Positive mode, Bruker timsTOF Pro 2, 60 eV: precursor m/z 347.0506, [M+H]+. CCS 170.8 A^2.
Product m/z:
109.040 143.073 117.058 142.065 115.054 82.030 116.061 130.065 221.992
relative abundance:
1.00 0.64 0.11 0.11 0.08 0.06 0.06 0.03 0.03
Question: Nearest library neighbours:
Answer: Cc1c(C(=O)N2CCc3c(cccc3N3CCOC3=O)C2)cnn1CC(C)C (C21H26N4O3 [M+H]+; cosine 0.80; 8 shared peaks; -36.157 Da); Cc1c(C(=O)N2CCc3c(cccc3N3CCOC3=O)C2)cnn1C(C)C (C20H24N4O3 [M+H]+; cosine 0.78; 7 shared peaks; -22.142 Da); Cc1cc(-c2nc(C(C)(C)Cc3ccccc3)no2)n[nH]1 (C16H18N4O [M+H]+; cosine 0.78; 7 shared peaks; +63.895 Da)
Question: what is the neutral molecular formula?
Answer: C15H15BrN4O
Question: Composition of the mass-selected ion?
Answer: C15H16BrN4O+
Question: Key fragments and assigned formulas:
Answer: 143.073 C10H9N+, 142.065 C10H8N+, 117.058 C8H7N+, 115.054 C9H7+, 109.040 C5H5N2O+
Question: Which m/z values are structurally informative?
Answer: 130.065 = indolylmethyl (quinolinium)
Question: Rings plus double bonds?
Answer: 10
Question: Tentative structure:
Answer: Cc1[nH]ncc1C(=O)NCCc1c[nH]c2ccc(Br)cc12
